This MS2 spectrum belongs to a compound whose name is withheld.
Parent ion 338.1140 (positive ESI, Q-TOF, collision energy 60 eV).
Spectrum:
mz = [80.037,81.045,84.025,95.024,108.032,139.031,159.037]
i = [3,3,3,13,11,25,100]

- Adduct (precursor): [M+H]+
- Precursor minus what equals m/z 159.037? C10H13NS
- Elemental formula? C16H17F2N3OS
- What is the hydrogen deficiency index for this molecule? 9
- Proposed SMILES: CC1(C)CN(C(=O)c2ccn(CC(F)F)n2)c2ccccc2S1
